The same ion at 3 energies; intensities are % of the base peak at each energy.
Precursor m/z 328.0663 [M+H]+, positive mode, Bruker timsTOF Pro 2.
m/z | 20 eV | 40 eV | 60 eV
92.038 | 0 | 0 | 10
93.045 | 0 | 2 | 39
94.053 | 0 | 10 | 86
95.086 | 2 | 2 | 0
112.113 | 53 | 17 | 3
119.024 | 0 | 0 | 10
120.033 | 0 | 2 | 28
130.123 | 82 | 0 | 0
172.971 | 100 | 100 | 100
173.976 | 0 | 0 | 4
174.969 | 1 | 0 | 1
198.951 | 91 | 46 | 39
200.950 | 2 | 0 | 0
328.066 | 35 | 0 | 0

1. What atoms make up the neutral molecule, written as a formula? C13H18BrN3O2
2. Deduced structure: CC(C)(O)CN(C(=O)Nc1ccncc1Br)C1CC1
3. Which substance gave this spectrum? 1-(3-bromopyridin-4-yl)-3-cyclopropyl-3-(2-hydroxy-2-methylpropyl)urea
